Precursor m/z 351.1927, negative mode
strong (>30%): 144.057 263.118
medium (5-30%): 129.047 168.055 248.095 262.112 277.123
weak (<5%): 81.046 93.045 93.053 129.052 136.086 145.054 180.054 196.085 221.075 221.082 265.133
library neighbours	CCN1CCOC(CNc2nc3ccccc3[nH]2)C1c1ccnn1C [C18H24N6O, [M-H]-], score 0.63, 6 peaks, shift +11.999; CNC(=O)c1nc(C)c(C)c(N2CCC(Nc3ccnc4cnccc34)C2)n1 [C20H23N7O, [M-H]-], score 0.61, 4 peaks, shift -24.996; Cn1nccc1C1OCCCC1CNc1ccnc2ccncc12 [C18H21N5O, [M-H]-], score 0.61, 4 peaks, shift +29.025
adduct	[M-H]-
neutral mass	352.2012
formula	C19H24N6O
fragments	180.054 C11H6N3-, 168.055 C10H6N3-, 144.057 C8H6N3-
smiles	CCN1CCOC(CNc2ccnc3ccncc23)C1c1ccnn1C
instrument	Bruker timsTOF Pro 2
collision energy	40 eV
ccs	186.4
